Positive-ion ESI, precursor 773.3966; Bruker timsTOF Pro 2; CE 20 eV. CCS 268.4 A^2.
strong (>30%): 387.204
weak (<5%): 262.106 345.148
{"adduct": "[2M+H]+", "formula": "C20H26N4O4"}
